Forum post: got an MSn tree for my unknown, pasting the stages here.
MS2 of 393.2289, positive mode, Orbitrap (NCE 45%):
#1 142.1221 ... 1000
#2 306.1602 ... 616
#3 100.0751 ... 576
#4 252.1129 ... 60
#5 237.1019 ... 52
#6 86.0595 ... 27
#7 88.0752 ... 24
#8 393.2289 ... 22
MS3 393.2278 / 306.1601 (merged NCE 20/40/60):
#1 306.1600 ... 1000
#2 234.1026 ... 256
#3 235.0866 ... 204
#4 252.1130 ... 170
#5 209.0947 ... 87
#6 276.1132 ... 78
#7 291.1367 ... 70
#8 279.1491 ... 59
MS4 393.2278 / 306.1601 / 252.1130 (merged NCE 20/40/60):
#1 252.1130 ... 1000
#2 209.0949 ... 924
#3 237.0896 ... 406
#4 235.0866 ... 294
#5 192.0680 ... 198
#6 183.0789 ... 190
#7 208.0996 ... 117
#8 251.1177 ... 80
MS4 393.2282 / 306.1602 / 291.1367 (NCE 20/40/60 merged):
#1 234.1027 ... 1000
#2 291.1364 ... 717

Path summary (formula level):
C23H29N4O2+, minus C4H9NO gives C19H20N3O+, minus C4H6 gives C15H14N3O+
C23H29N4O2+, minus C4H9NO gives C19H20N3O+, minus CH3 gives C18H17N3O+
- Determine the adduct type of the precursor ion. [M+H]+
- From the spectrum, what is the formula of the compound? C23H28N4O2
- Which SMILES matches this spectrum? CCC(CN1CCOCC1)Nc1nc(-c2ccc(OC)cc2)nc2ccccc12
- What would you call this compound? 2-(4-METHOXYPHENYL)-N-[1-(MORPHOLIN-4-YL)BUTAN-2-YL]QUINAZOLIN-4-AMINE
